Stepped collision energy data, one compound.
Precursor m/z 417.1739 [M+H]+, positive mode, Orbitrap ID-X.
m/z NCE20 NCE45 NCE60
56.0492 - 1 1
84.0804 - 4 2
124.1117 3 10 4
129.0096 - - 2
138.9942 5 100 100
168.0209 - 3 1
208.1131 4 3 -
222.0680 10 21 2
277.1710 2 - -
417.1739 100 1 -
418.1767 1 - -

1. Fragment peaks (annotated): 222.0680 C12H13ClNO+, 124.1117 C8H14N+
2. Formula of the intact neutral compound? C23H26ClFN2O2
3. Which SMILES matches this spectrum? O=C(c1ccc(Cl)cc1)N1CCC(N2CCC(Oc3ccccc3F)CC2)CC1
